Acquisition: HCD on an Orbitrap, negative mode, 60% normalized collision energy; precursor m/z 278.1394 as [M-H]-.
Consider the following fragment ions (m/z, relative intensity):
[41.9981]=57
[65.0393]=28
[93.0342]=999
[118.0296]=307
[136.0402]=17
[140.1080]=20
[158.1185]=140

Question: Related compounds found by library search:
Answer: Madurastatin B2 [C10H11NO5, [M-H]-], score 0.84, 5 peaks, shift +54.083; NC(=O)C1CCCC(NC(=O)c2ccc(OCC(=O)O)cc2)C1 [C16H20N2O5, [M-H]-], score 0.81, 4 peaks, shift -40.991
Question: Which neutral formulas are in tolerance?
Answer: C13H23F2NOS (-0.6 ppm), C15H21NO4 (-1.4 ppm), C16H22FNS (+3.5 ppm), C8H21N7O2S (-3.8 ppm), C8H18FN7O3 (+4.2 ppm); 7 CHNOPSFCl formulas within 5 ppm
Question: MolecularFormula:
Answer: C15H21NO4
Question: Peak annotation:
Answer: 158.1185 C8H16NO2-; 118.0296 C7H4NO-; 93.0342 C6H5O-
Question: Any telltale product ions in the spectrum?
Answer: 41.9981 = cyanate
Question: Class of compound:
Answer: Benzene and substituted derivatives / Benzoic acids and derivatives
Question: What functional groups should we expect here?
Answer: carboxylic acid; amide; phenol; benzene ring; long alkyl chain
Question: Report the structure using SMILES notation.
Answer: O=C(O)CCCCCCCNC(=O)c1ccccc1O
Question: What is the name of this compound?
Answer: Salcaprozic acid
